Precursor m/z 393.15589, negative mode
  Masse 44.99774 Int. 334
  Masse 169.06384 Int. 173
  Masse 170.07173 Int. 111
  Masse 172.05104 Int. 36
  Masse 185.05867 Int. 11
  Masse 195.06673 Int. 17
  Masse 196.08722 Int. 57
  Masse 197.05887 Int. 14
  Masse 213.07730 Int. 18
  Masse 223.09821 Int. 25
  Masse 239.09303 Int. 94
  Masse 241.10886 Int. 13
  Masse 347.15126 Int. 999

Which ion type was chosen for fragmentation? [M+HCOO]-. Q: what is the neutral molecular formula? C20H20N4O2. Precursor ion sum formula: C21H21N4O4-. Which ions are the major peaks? 347.15126 C20H19N4O2-, 239.09303 C13H11N4O-, 170.07173 C10H8N3-, 169.06384 C10H7N3-. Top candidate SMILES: CC(NC(=O)c1ccc(Nc2ncccn2)cc1)C(O)c1ccccc1. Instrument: Orbitrap ID-X. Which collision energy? stepped or merged NCE 15/20/60.
